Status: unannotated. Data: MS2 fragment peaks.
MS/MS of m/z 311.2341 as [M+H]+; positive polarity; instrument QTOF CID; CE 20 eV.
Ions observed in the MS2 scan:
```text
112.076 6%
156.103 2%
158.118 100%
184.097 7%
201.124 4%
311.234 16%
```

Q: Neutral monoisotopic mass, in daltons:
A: 310.2256
Q: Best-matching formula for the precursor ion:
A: C17H31N2O3+
Q: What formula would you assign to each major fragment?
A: 201.124 C9H17N2O3+, 184.097 C9H14NO3+, 158.118 C8H16NO2+, 112.076 C6H10NO+
Q: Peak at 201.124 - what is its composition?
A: C9H17N2O3+
Q: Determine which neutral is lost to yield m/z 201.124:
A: C8H14
Q: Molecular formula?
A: C17H30N2O3
Q: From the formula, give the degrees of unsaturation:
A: 4
Q: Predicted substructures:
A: ester, urea, piperidine
Q: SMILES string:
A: C1CC(C(=O)OCC)CCN1C(=O)NC1CCCC(C)C1C
